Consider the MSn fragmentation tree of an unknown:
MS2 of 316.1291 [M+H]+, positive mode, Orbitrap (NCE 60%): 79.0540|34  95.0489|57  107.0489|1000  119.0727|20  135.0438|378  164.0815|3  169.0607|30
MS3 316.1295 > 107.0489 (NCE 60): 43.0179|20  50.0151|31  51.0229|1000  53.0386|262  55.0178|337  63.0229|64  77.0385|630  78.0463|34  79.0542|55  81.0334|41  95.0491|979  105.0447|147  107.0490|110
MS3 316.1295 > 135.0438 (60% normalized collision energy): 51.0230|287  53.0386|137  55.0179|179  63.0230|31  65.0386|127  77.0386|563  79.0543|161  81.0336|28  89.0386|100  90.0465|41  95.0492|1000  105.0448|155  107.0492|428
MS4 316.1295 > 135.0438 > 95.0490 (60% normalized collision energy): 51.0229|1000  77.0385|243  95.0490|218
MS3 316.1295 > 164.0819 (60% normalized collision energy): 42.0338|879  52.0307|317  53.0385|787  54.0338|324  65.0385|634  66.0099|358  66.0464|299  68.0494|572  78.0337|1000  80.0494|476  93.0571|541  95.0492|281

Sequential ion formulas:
C16H18N3O4+ -(C9H11N3O3)-> C7H7O+
C16H18N3O4+ -(C8H11N3O2)-> C8H7O2+ -(C2O)-> C6H7O+
C16H18N3O4+ -(C8H8O3)-> C8H10N3O+
FORMULA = C16H17N3O4
SMILES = Cc1n[nH]c(=O)c(C(=O)N(C)Cc2ccc(C(=O)O)cc2)c1C
